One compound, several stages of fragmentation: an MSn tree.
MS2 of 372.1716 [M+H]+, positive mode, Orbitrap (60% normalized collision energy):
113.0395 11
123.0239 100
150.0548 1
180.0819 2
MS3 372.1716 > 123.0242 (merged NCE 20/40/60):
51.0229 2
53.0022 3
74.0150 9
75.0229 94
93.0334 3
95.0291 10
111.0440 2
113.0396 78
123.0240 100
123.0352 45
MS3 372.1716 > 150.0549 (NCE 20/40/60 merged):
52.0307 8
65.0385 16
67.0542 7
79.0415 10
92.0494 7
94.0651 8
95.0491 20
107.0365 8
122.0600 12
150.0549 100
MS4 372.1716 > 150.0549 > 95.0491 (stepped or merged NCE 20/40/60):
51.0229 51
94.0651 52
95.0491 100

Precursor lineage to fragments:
C20H23FN3O3+ -(C13H19N3O2)-> C7H4FO+
C20H23FN3O3+ -(C12H15FN2O)-> C8H8NO2+ -(C2HNO)-> C6H7O+
Molecular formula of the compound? C20H22FN3O3. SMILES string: COc1ccccc1NC(=O)N1CCCN(C(=O)c2cccc(F)c2)CC1.
